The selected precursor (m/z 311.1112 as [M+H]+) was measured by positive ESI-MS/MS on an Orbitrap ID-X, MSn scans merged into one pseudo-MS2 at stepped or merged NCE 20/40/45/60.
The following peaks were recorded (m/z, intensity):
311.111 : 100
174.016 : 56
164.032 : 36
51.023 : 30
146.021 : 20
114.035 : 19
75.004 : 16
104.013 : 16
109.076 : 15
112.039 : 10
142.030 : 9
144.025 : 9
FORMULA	C14H13F3N4O
SMILES	FC(F)(F)c1ccc(C(=O)N2CC(Cn3ccnc3)C2)cn1
